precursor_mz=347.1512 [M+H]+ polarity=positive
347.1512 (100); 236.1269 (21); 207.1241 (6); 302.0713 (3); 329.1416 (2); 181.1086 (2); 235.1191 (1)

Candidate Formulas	C17H19FN4O3 (-0.6 ppm), C12H19F5N4O2 (+3.2 ppm), C10H16F2N10O2 (+3.9 ppm); 36 CHNOPSFCl formulas within 5 ppm
Formula	C17H19FN4O3
Precursor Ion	C17H20FN4O3+
Fragments	207.1241 C10H15N4O+
Smiles	C1CN(c2cc(NC(=O)C(C)Oc3ccc(F)cc3)ncn2)CCO1
Instrument	Orbitrap ID-X
Collision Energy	20% (normalized)
